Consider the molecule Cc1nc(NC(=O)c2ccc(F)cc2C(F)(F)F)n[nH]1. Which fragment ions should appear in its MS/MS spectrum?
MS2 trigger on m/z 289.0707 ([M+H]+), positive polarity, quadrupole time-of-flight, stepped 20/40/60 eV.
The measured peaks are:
**strong** 191.012,163.017
**medium** 289.071
**weak** 113.020,143.011
